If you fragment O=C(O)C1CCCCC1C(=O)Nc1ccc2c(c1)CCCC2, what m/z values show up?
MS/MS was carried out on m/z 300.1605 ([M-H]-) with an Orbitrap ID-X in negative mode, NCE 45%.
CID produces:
BEGIN PEAKS
109.0652	311 C7H9O-
125.0602	34 C7H9O2-
146.0968	999 C10H12N-
153.0549	727 C8H9O3-
254.1541	403 C17H20NO-
256.1697	826 C17H22NO-
282.1491	204 C18H20NO2-
300.1595	60 C18H22NO3-
END PEAKS
